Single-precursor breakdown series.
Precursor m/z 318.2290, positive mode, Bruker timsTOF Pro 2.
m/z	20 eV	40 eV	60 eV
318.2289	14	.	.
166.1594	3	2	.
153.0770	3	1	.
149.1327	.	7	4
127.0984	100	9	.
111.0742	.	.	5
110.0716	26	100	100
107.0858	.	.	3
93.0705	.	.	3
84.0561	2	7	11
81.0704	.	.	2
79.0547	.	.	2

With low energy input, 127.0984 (C5H11N4+) is the prominent product ion; with high energy input, 110.0716 (C5H8N3+) is.
Question: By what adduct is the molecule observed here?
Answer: [M+H]+
Question: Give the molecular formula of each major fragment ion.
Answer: 127.0984 C5H11N4+; 110.0716 C5H8N3+; 84.0561 C3H6N3+
Question: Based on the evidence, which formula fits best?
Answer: C17H27N5O
Question: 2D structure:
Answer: Cc1nnc(C(C)NC(=O)NCC2C3CC4CC(C3)CC2C4)[nH]1
Question: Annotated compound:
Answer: 1-[(adamantan-2-yl)methyl]-3-[1-(5-methyl-4H-1,2,4-triazol-3-yl)ethyl]urea
